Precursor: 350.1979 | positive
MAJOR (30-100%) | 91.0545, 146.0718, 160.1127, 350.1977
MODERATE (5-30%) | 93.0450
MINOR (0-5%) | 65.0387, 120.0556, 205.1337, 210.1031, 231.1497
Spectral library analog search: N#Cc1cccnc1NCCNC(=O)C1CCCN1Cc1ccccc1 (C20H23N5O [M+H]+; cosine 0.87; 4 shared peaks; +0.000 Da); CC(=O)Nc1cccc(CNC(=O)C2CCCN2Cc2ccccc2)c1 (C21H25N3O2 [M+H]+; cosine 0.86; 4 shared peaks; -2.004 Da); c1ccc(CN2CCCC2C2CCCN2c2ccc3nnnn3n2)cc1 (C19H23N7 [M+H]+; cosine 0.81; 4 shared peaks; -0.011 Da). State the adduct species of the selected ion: [M+H]+. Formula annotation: C20H23N5O. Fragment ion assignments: 160.1127 C11H14N+, 146.0718 C8H8N3+, 91.0545 C7H7+. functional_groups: amide, tertiary amine, benzene ring, pyridine, pyrrolidine. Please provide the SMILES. CC(NC(=O)C1CCCN1Cc1ccccc1)c1nnc2ccccn12. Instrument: Bruker timsTOF Pro 2. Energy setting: 20/40/60 eV combined. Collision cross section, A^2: 177.7.
